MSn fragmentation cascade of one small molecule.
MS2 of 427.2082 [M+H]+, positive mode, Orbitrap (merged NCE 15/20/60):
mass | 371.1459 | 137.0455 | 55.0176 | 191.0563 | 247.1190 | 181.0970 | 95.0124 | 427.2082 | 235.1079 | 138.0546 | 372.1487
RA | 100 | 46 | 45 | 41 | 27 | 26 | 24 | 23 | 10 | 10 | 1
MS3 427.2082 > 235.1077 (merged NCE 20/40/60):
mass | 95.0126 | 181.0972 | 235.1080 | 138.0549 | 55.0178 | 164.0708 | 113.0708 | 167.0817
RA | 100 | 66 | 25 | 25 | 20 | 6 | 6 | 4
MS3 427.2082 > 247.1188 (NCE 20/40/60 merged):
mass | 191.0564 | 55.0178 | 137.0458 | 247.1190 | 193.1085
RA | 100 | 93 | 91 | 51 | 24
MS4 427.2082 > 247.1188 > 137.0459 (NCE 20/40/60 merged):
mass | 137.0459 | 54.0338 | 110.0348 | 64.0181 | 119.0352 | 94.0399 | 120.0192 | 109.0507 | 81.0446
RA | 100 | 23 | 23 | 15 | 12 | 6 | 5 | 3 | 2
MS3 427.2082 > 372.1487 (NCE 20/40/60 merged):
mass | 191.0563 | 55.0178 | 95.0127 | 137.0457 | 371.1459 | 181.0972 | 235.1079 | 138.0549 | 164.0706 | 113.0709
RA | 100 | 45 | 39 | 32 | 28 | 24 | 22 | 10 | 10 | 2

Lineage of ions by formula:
C21H27N6O4+ -(C9H12N4O)-> C12H15N2O3+
C21H27N6O4+ -(C9H12N2O2)-> C12H15N4O2+ -(C7H10O)-> C5H5N4O+
What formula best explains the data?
C21H26N6O4
Inferred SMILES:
CC(C)(C)n1ncc2c(=O)n(CCC(=O)N3CCN(C(=O)c4ccco4)CC3)cnc21
